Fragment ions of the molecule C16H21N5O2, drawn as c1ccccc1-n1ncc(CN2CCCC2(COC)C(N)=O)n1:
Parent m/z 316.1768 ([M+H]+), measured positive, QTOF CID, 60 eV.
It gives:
tall (over 30%): 77.0389 [C6H5+]; 103.0551. medium (5 to 30%): 98.0609 [C5H8NO+]; 158.0720 [C9H8N3+]. short (up to 5%): 91.0421 [C6H5N+]; 102.0473.
CCS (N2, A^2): 176.4
